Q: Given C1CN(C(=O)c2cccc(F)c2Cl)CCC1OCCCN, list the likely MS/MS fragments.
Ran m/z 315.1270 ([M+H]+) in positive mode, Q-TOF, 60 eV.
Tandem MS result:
'74.0159': 3
'93.0143': 2 C6H2F+
'108.9845': 16 C6H2Cl+
'126.9949': 2
'128.9906': 100 C6H3ClF+
'156.9855': 97 C7H3ClFO+
'156.9971': 26
CCS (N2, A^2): 167.6
